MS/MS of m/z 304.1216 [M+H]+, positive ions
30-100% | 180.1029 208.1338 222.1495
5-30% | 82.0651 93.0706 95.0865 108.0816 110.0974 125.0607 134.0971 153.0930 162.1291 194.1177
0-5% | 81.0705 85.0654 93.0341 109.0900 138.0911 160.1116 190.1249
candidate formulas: C13H21NO5S (+0.9 ppm), C14H23ClNO2P (-3.9 ppm), C10H19F2NO7 (+4.5 ppm); 39 CHNOPSFCl formulas within 10 ppm
formula: C13H21NO5S
smiles: COCC1(S(=O)(=O)N2CCC3(C(=O)O)CCCC23)CC1
name: rac-(3aR,6aS)-1-{[1-(methoxymethyl)cyclopropyl]sulfonyl}-octahydrocyclopenta[b]pyrrole-3a-carboxylic acid
instrument: Bruker timsTOF Pro 2
collision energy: 40 eV
ccs: 159.6
